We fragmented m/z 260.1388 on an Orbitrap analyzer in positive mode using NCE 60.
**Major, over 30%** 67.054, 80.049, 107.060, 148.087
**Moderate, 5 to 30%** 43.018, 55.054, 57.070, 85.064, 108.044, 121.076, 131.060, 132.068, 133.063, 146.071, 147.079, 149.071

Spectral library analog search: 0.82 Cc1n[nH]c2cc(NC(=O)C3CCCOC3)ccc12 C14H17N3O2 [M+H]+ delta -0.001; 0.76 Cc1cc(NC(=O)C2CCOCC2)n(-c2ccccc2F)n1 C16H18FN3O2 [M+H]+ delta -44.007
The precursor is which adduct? [M+H]+
Monoisotopic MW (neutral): 259.1321
Chemical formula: C14H17N3O2
Write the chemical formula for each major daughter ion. 148.087 C8H10N3+, 133.063 C7H7N3+, 131.060 C8H7N2+, 80.049 C5H6N+, 67.054 C5H7+, 57.070 C4H9+, 55.054 C4H7+, 43.018 C2H3O+
m/z 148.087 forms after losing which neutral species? C6H8O2
Equivalents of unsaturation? 8
2D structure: Cc1[nH]nc2cc(NC(=O)C3CCOCC3)ccc12
